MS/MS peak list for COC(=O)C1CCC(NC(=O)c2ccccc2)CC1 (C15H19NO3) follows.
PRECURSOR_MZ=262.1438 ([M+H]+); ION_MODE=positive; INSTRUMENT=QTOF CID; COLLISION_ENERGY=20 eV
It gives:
Medium (5 to 30%): m/z 109.065 [C7H9O+] 141.092 [C8H13O2+] 202.124 [C13H16NO+] 230.118 [C14H16NO2+]
Large (over 30%): m/z 81.070 [C6H9+] 105.034 [C7H5O+] 122.061 [C7H8NO+] 262.144 [C15H20NO3+]
